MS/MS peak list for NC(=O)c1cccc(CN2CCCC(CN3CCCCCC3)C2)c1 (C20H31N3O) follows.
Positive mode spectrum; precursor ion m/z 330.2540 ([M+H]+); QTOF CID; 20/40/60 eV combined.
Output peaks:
77.0388 3 C6H5+
79.0546 5 C6H7+
106.0653 14 C7H8N+
110.0604 52
112.1124 34 C7H14N+
134.0603 89 C8H8NO+
153.1027 26
177.1027 20 C10H13N2O+
231.1499 48 C14H19N2O+
330.2547 100 C20H32N3O+
